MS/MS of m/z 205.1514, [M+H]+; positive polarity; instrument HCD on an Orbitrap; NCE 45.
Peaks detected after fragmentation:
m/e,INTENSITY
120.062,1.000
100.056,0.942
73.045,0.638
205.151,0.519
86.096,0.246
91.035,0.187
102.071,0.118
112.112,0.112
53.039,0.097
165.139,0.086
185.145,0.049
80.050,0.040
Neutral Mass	204.1438
Precursor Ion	C10H19F2N2+
Fragments	120.062 C5H8F2N+; 100.056 C5H7FN+; 73.045 C4H6F+
Neutral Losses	C5H11N (piperidine) to 120.062
Formula	C10H18F2N2
Rdbe	2
Groups	secondary amine; tertiary amine; piperidine
Name	3',3'-Difluoro-1,4'-bipiperidine
Smiles	FC1(F)CNCCC1N1CCCCC1
